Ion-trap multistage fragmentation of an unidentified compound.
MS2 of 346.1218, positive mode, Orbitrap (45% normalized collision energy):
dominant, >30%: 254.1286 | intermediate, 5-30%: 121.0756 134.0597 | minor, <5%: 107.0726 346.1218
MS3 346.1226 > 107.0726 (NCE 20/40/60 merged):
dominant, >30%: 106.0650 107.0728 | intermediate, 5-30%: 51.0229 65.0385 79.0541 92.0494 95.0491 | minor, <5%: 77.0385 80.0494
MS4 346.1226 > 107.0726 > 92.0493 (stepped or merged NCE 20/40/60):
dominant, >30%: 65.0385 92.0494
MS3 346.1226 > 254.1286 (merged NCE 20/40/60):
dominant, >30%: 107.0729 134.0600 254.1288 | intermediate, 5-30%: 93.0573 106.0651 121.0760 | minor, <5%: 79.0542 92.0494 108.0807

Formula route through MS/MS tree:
C17H20N3O3S+ -(C10H11N2O3S)-> C7H9N+ -(CH3)-> C6H6N+
C17H20N3O3S+ -(C2H4O2S)-> C15H16N3O+
ADDUCT	[M+H]+
FORMULA	C17H19N3O3S
SMILES	Cc1ccc(CC(=O)Nc2cccc(N3CCCS3(=O)=O)c2)cn1
